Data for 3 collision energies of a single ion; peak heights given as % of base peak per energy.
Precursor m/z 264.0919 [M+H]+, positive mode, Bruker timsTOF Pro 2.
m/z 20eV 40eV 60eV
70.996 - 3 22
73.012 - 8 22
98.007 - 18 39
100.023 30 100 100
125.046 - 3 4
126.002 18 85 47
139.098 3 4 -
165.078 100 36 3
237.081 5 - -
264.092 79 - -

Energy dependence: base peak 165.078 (C7H9N4O+) at low CE -> 100.023 (C4H6NS+) at high CE.
Interpreted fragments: 165.078 C7H9N4O+, 126.002 C5H4NOS+, 100.023 C4H6NS+, 98.007 C4H4NS+. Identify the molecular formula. C11H13N5OS. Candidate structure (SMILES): Cc1ncsc1C(=O)Nc1nnc(C)n1C1CC1. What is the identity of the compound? N-(4-cyclopropyl-5-methyl-4H-1,2,4-triazol-3-yl)-4-methyl-1,3-thiazole-5-carboxamide.
